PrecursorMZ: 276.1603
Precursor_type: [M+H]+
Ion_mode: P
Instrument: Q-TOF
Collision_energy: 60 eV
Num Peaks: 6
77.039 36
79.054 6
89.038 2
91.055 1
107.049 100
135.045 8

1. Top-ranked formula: C16H21NO3
2. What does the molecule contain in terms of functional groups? carboxylic acid, amide, benzene ring
3. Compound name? 4-[(3-cyclobutyl-N-methylpropanamido)methyl]benzoic acid
4. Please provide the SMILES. c1cc(CN(C)C(=O)CCC2CCC2)ccc1C(=O)O
